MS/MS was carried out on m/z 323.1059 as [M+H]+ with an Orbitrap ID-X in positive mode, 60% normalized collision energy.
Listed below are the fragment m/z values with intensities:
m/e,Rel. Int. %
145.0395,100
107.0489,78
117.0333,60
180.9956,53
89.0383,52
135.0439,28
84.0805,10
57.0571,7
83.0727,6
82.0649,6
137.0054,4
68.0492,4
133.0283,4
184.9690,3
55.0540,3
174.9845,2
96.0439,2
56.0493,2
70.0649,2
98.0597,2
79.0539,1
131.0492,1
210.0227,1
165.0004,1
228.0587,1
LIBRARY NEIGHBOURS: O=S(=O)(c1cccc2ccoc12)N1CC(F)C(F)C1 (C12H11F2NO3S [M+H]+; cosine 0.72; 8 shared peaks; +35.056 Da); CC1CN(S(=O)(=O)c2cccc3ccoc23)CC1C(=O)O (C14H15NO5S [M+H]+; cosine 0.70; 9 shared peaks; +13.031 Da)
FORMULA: C15H18N2O4S
SMILES: CNC(=O)C1CCCN(S(=O)(=O)c2cccc3ccoc23)C1
